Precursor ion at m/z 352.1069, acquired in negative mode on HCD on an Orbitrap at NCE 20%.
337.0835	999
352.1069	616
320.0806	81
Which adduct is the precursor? [M-H]-. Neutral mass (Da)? 353.1158. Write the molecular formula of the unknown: C14H19N5O4S. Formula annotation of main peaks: 337.0835 C13H15N5O4S-; 320.0806 C13H14N5O3S-. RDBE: 8. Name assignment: Gefapixant. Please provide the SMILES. COc1cc(C(C)C)c(Oc2cnc(N)nc2N)cc1S(N)(=O)=O.
